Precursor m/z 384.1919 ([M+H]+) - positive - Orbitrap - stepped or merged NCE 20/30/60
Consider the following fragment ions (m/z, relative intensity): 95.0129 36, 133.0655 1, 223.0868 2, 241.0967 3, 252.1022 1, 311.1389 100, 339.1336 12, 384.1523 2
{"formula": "C21H25N3O4", "groups": "amide; benzene ring; furan", "name": "7-BUTANAMIDO-2-(FURAN-2-CARBONYL)-N,N-DIMETHYL-1,2,3,4-TETRAHYDROISOQUINOLINE-3-CARBOXAMIDE", "smiles": "CCCC(=O)Nc1ccc2c(c1)CN(C(=O)c1ccco1)C(C(=O)N(C)C)C2"}
